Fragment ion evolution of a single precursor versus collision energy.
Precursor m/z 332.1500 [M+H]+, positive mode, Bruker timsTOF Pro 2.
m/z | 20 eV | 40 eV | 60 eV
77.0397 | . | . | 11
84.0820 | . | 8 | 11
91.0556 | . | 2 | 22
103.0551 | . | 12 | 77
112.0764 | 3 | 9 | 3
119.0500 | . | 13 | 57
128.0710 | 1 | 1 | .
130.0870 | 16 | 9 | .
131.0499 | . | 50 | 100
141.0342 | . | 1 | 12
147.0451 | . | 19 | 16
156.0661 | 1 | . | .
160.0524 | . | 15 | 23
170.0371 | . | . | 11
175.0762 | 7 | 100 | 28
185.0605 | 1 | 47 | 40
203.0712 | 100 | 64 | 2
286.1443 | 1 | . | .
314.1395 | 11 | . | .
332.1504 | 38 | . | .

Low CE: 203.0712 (C12H11O3+) most intense. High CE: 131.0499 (C9H7O+) most intense.
FORMULA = C18H21NO5
SMILES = O=C(O)C1CCCN(C(=O)C2CC2c2ccc3c(c2)OCCO3)C1
